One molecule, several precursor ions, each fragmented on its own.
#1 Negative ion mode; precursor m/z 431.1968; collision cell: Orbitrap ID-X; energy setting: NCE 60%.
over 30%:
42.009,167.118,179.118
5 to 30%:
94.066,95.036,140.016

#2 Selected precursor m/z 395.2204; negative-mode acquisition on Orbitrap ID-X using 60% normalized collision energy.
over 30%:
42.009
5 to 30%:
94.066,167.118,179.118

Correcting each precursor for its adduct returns 396.2274 from 431.1968 as [M+Cl]-, 396.2277 from 395.2204 as [M-H]-.
Write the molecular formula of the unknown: C21H28N6O2
Identify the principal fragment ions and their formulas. from the [M+Cl]- precursor, 179.118 C10H15N2O-; 167.118 C9H15N2O-; 95.036 C3H3N4-; 94.066 C6H8N-
Q: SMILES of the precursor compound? O=C(NC1CCN(C(=O)CCc2ccccc2)CC1)C1CCc2nnnn2CC1
